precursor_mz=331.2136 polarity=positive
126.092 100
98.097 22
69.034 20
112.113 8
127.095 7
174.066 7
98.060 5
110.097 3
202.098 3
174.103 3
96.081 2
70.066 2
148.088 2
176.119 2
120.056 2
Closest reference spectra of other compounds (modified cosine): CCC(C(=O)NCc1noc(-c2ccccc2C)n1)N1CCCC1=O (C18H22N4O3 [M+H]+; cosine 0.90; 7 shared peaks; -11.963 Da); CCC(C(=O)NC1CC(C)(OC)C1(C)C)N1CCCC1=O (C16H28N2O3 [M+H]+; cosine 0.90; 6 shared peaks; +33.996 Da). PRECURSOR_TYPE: [M+H]+. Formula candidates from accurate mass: C11H26N10S (+0.2 ppm), C15H27FN4O3 (-1.2 ppm), C18H26N4O2 (+2.3 ppm), C12H28F2N4O4 (-4.7 ppm); 20 CHNOPSFCl formulas within 10 ppm. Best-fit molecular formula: C18H26N4O2. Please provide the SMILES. CCC(C(=O)Nc1cccnc1N1CCCCC1)N1CCCC1=O. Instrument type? Bruker timsTOF Pro 2. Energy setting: 60 eV. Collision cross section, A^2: 179.8.
